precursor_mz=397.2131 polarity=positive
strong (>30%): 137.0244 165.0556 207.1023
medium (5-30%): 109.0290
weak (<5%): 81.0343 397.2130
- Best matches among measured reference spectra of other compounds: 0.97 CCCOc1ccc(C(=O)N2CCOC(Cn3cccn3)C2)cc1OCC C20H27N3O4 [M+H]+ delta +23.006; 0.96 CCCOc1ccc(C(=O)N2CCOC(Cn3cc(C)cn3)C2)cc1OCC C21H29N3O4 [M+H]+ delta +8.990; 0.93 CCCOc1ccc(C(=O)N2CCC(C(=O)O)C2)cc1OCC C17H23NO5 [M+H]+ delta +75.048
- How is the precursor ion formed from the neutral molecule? [M+H]+
- Neutral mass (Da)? 396.2049
- Elemental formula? C23H28N2O4
- Proposed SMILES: CCCOc1ccc(C(=O)N2CCCN(C(C)=O)c3ccccc32)cc1OCC
- Compound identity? 1-[5-(3-ethoxy-4-propoxybenzoyl)-2,3,4,5-tetrahydro-1H-1,5-benzodiazepin-1-yl]ethan-1-one
- Which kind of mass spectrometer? Bruker timsTOF Pro 2
- Which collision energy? stepped 20/40/60 eV
- Collision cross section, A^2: 199.1
